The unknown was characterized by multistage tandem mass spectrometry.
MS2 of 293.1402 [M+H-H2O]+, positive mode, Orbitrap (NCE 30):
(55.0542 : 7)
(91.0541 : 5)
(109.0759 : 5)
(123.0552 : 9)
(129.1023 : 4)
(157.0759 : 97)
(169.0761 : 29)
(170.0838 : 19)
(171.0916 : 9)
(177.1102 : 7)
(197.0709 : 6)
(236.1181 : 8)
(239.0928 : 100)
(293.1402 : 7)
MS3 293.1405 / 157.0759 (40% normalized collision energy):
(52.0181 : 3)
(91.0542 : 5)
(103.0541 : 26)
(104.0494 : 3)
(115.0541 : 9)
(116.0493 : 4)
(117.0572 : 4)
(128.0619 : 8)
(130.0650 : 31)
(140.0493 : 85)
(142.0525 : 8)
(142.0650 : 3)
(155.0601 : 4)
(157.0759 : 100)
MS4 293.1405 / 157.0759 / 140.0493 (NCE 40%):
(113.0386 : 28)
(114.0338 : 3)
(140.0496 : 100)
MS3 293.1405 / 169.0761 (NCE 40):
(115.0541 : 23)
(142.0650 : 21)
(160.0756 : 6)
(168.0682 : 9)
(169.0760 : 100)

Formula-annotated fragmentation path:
C17H17N4O+, minus C7H8N2O gives C10H9N2+, minus H3N gives C10H6N+
C17H17N4O+, minus C6H8N2O gives C11H9N2+
Q: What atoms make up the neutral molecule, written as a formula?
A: C17H18N4O2
Q: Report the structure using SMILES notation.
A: OC(c1ccccc1)c1cnn(Cc2nc(CC3CC3)no2)c1
